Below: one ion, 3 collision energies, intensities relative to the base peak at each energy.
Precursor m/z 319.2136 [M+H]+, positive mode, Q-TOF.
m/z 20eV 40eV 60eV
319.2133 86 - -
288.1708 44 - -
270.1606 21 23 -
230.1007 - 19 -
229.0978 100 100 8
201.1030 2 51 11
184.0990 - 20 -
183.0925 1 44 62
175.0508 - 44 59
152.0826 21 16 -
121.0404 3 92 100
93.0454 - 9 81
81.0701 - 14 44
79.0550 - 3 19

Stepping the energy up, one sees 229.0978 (C13H13N2O2+) lose its lead to 121.0404 (C6H5N2O+).
{"fragments": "288.1708 C16H22N3O2+; 270.1606 C16H20N3O+; 229.0978 C13H13N2O2+; 201.1030 C12H13N2O+; 183.0925 C12H11N2+; 152.0826 C7H10N3O+; 121.0404 C6H5N2O+; 93.0454 C5H5N2+", "formula": "C17H26N4O2", "smiles": "CNC(=O)c1cccnc1NC1CCCC(C(=O)NC(C)C)C1"}
